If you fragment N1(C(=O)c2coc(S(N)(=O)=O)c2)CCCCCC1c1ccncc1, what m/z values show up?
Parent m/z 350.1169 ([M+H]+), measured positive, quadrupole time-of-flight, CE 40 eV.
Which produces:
80.0496|48 <C5H6N+>,106.0652|7 <C7H8N+>,107.0625|9,132.0810|9 <C9H10N+>,133.0775|9 <C8H9N2+>,134.0858|7,147.0914|7 <C9H11N2+>,160.1123|8 <C11H14N+>,173.9860|100 <C5H4NO4S+>,175.1236|67 <C11H15N2+>,176.1306|71 <C11H16N2+>,201.0662|9 <C11H9N2O2+>,213.1383|5 <C14H17N2+>,228.1264|16,241.1342|30 <C15H17N2O+>,350.1175|43 <C16H20N3O4S+>
Collision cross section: 187.9
